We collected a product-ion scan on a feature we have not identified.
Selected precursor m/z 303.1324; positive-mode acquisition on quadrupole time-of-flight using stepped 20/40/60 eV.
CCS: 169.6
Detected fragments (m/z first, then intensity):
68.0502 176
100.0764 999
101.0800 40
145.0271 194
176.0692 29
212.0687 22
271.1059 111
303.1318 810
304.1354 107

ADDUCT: [M+H]+
NEUTRAL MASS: 302.1242
PRECURSOR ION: C14H18F3N2O2+
NEUTRAL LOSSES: CH4O (methanol) to 271.1059
FORMULA: C14H17F3N2O2
NAME: (2R,4S)-4-methoxy-N-methyl-N-[(3,4,5-trifluorophenyl)methyl]pyrrolidine-2-carboxamide
SMILES: COC1CNC(C(=O)N(C)Cc2cc(F)c(F)c(F)c2)C1
